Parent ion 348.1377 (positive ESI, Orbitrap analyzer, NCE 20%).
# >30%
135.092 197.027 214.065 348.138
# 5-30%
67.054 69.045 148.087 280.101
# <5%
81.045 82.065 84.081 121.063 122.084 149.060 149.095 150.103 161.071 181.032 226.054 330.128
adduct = [M+H]+
neutral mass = 347.1304
formula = C17H21N3O3S
precursor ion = C17H22N3O3S+
groups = sulfonamide; benzene ring; pyrazole
smiles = CC1Cc2cc(S(=O)(=O)NC3CC(Cn4cccn4)C3)ccc2O1
